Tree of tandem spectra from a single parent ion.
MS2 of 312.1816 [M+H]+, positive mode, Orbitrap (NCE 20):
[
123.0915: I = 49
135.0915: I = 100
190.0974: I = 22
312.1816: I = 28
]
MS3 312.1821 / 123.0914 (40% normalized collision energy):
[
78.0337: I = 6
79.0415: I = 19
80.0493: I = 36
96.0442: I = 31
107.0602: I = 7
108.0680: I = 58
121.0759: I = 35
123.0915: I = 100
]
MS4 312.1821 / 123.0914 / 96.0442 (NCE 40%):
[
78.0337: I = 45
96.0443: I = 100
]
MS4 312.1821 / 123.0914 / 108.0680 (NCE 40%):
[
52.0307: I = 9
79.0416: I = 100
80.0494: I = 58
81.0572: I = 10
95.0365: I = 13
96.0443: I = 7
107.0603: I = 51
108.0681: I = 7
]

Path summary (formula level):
C17H22N5O+, minus C10H11N3O gives C7H11N2+, minus CH3 gives C6H8N2+
1. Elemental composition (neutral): C17H21N5O
2. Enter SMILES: CN(C)c1ncccc1CNC(=O)c1ncnc2c1CCCC2
